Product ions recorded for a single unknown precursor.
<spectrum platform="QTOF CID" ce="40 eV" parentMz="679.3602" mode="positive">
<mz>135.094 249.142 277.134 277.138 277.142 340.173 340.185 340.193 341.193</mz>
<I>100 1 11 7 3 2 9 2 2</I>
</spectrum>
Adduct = [2M+H]+
Formula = C17H23F2N3O2
Smiles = C(F)CNC(=O)C(C)NC(=O)NCC1(c2ccc(F)cc2)CCC1
